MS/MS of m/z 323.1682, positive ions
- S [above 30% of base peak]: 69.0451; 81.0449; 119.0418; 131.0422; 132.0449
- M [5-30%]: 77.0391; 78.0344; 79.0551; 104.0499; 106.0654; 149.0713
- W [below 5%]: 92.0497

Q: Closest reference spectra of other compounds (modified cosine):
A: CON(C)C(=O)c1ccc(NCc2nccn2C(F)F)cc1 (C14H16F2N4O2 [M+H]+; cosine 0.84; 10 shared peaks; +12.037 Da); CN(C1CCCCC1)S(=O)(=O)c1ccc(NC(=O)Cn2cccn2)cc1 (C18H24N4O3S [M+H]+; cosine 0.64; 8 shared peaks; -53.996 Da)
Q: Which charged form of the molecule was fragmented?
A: [M+H]+
Q: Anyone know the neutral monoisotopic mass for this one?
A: 322.1605
Q: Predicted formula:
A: C16H20F2N4O
Q: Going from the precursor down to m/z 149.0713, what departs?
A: C8H12F2N2
Q: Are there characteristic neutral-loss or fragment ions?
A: 77.0391 = phenyl
Q: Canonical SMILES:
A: CC(C)(C)NC(=O)c1ccc(NCc2nccn2C(F)F)cc1
Q: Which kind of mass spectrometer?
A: Bruker timsTOF Pro 2
Q: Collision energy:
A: 60 eV
Q: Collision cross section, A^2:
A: 183.3
